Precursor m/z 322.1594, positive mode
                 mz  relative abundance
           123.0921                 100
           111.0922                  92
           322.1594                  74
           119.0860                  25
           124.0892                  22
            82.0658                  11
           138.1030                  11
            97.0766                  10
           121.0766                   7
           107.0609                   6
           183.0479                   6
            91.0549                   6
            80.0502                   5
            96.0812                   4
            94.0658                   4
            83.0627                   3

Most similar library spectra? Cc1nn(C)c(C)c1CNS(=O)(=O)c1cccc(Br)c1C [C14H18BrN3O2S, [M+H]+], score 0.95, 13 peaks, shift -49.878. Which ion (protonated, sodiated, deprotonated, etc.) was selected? [M+H]+. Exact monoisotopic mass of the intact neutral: 321.1511. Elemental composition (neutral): C16H23N3O2S. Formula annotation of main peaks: 123.0921 C7H11N2+, 119.0860 C9H11+, 111.0922 C6H11N2+. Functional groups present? sulfonamide; benzene ring; pyrazole. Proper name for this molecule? 2,4,6-trimethyl-N-[(1,3,5-trimethyl-1H-pyrazol-4-yl)methyl]benzene-1-sulfonamide. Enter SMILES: c1c(C)cc(C)c(S(=O)(=O)NCc2c(C)nn(C)c2C)c1C. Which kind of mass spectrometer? Bruker timsTOF Pro 2. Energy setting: stepped 20/40/60 eV. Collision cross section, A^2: 176.2.
